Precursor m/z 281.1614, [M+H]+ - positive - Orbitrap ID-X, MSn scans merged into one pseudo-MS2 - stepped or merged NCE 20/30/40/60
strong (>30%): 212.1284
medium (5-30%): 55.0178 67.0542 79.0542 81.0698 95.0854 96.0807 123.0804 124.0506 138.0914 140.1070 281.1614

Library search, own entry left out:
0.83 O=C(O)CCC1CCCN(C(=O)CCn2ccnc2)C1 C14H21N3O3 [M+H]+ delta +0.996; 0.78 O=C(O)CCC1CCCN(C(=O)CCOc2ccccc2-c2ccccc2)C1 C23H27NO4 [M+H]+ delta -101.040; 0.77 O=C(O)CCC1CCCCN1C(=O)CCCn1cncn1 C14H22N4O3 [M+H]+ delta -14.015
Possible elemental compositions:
C10H21FN4O4 (-2.0 ppm), C13H20N4O3 (+2.1 ppm), C11H22F2N4S (+2.9 ppm), C12H25ClN2O3 (-4.5 ppm); 6 CHNOPSFCl formulas within 5 ppm
Proposed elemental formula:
C13H20N4O3
What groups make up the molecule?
carboxylic acid, amide, piperidine
Write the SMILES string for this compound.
n1(CCC(=O)N2CCCC(CCC(=O)O)C2)cncn1
